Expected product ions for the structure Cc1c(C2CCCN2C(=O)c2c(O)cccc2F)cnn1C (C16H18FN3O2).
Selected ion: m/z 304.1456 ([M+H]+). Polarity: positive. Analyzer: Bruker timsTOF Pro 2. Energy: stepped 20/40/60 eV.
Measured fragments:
304.1462; 59,
208.0776; 19,
166.1345; 100,
149.1081; 51,
147.0925; 3,
139.0197; 28,
137.1080; 3,
135.0923; 2,
134.0842; 2,
133.0768; 3,
123.0920; 2,
109.0773; 7,
108.0813; 3,
97.0766; 79,
83.0299; 4,
70.0661; 69
CCS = 172.3
